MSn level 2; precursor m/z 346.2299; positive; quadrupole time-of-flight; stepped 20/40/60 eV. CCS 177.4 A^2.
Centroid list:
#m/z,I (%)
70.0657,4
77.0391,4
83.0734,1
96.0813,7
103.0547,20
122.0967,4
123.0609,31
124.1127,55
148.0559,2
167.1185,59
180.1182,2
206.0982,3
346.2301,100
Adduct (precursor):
[M+H]+
Which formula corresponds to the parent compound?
C20H28FN3O
Identify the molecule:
1-cyclopropyl-1-[2-(3-fluorophenyl)ethyl]-3-(octahydroindolizin-7-yl)urea
Q: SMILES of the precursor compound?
C1(N(CCc2cccc(F)c2)C(=O)NC2CCN3CCCC3C2)CC1
